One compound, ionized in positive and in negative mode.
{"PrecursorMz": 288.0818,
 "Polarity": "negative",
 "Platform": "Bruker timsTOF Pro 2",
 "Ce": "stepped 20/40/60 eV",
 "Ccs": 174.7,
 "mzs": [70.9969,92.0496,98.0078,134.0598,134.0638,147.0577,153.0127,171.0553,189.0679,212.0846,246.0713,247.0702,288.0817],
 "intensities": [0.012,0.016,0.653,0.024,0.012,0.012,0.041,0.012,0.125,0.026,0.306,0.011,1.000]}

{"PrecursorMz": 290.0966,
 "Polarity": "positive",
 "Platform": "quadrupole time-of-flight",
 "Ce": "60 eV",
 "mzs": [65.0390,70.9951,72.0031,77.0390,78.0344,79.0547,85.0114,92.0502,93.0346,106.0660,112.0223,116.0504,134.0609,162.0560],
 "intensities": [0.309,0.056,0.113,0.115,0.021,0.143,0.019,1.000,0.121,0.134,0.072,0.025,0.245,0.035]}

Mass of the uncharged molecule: 289.0891 from 288.0818 as [M-H]-, 289.0893 from 290.0966 as [M+H]+.
Q: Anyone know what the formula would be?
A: C14H15N3O2S
Q: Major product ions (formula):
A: from the [M+H]+ precursor, 134.0609 C8H8NO+, 106.0660 C7H8N+, 92.0502 C6H6N+, 79.0547 C6H7+, 77.0390 C6H5+
Q: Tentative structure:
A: CC(=O)Nc1cccc(C(=O)NCc2nc(C)cs2)c1
